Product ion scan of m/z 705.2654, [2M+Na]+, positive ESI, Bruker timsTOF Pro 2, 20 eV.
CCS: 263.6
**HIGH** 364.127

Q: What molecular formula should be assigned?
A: C18H19N3O4
Q: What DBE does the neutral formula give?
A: 11
